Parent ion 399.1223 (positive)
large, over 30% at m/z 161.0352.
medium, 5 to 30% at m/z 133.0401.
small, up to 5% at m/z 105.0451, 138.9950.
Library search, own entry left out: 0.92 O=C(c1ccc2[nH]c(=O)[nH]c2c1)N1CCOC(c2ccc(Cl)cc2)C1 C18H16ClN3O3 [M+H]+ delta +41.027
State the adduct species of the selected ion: [M+H]+
Formulas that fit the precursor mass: C20H19ClN4O3 (+1.1 ppm), C19H20F2O7 (-6.7 ppm), C9H22F3N6O4PS (+9.4 ppm); 186 CHNOPSFCl formulas within 10 ppm
Provide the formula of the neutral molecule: C20H19ClN4O3
For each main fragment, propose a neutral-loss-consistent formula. 161.0352 C8H5N2O2+, 133.0401 C7H5N2O+, 105.0451 C6H5N2+
Structure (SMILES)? [nH]1c(=O)[nH]c2cc(C(=O)N3CCCN(C(=O)c4ccc(Cl)cc4)CC3)ccc12
Which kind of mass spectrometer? Bruker timsTOF Pro 2
Which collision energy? 40 eV
Collision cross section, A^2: 195.7
